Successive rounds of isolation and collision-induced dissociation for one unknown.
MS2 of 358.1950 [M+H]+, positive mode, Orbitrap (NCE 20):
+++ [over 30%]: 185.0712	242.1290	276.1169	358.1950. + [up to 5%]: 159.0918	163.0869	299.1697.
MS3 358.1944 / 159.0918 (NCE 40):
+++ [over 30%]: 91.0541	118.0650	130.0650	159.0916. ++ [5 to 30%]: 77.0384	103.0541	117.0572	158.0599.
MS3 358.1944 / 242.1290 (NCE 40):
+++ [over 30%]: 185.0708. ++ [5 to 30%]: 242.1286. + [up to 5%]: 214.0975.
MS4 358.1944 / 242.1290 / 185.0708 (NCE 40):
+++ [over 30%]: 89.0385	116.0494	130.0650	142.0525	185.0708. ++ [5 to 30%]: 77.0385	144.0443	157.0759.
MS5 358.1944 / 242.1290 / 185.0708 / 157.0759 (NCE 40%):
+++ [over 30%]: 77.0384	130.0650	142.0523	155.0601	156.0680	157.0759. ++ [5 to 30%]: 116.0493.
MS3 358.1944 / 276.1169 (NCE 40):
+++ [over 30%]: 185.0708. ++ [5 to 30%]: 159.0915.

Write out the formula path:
C20H28N3OS+, minus C10H17NOS gives C10H11N2+
C20H28N3OS+, minus C6H12S gives C14H16N3O+, minus C3H7N gives C11H9N2O+, minus CO gives C10H9N2+
C20H28N3OS+, minus C6H10 gives C14H18N3OS+
What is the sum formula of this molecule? C20H27N3OS. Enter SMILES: Cc1cc(C(=O)NCCCSC2CCCCC2)n(-c2ccccc2)n1. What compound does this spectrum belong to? N-[3-(CYCLOHEXYLSULFANYL)PROPYL]-3-METHYL-1-PHENYL-1H-PYRAZOLE-5-CARBOXAMIDE.
